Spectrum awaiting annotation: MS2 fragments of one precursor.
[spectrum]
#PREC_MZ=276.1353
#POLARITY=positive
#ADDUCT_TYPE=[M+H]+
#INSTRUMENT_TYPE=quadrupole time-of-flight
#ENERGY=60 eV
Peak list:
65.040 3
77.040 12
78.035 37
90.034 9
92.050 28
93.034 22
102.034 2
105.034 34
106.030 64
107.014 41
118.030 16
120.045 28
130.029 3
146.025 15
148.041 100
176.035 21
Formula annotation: C14H17N3O3. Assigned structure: N1CCN(C(=O)c2cccc3c2OCC(=O)N3)C(C)C1.
